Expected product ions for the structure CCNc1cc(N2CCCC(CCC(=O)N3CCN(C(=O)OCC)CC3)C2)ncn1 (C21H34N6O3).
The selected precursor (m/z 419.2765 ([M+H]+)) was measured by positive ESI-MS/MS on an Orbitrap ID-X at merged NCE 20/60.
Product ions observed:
m/z 87.0913: 4
m/z 95.0852: 2
m/z 113.0706: 5
m/z 139.0975: 3
m/z 151.0975: 5
m/z 217.1448: 49
m/z 233.1761: 2
m/z 261.1710: 25
m/z 347.2554: 6
m/z 419.2761: 100
